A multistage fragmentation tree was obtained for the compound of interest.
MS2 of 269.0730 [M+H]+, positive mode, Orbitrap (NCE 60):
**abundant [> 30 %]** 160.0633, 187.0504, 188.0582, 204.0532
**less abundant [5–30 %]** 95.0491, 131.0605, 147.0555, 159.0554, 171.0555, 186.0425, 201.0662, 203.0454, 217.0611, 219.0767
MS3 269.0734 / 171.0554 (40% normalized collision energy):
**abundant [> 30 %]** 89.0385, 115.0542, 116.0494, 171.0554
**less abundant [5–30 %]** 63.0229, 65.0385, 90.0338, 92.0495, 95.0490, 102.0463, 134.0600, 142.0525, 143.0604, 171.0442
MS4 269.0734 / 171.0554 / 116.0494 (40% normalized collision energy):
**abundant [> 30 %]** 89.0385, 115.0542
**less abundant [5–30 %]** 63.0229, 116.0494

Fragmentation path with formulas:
C12H11F2N2O3+, minus C2H4F2O2 gives C10H7N2O+, minus C2HNO gives C8H6N+
1. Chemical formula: C12H10F2N2O3
2. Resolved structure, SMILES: COc1cc(-c2ccc(=O)[nH]n2)ccc1OC(F)F
3. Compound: zardaverine
